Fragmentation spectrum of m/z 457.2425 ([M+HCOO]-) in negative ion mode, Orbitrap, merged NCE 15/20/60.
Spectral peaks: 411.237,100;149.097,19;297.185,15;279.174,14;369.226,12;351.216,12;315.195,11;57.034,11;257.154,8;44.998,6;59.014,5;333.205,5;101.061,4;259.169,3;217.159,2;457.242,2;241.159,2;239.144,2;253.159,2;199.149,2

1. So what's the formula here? C22H36O7
2. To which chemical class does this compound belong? Prenol lipids / Diterpenoids
3. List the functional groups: ester, alcohol
4. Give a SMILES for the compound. CC(=O)OC1C2CCC3C(C)(O)C4CC(O)C(C)(C)C4(O)C(O)CC13CC2(C)O
5. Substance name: Grayanotoxin i
